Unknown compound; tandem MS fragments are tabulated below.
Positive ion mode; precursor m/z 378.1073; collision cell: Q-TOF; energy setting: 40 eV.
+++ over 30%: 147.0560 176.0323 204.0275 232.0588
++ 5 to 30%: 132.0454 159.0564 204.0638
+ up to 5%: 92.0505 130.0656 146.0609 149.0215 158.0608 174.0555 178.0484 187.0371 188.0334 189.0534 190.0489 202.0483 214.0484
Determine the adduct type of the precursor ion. [M+H]+
Formula: C18H14F3N3O3
Assigned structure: c12ccccc1c(=O)cnn2CCC(=O)Nc1ccc(OC(F)(F)F)cc1
